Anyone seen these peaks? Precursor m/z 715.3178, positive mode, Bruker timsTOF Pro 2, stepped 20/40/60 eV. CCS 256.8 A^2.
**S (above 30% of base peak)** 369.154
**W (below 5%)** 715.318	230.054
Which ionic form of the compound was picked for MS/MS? [2M+Na]+. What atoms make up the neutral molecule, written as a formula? C17H22N4O4. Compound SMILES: C1(NC(=O)Cc2c(C)[nH]c3ccnn3c2=O)(C(=O)OCC)CCCC1. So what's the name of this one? ethyl 1-(2-{5-methyl-7-oxo-4H,7H-pyrazolo[1,5-a]pyrimidin-6-yl}acetamido)cyclopentane-1-carboxylate.
